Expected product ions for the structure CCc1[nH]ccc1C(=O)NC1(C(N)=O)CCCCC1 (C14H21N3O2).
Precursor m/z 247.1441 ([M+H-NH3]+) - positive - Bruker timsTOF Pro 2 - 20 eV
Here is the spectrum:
219.1499	71	C13H19N2O+
122.0606	999	C7H8NO+
98.0970	60	C6H12N+
Collision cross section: 159.8
